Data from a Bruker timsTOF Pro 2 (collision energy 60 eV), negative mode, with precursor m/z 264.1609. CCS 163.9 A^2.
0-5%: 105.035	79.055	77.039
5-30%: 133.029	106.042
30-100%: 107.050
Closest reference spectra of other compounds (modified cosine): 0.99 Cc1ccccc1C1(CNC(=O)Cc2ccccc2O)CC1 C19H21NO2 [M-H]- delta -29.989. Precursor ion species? [M-H]-. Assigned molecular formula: C15H23NO3. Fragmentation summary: 133.029 C8H5O2-, 107.050 C7H7O-, 106.042 C7H6O-. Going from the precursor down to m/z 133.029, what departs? C7H17NO. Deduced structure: CC(C)(C)CC(CO)NC(=O)Cc1ccccc1O.
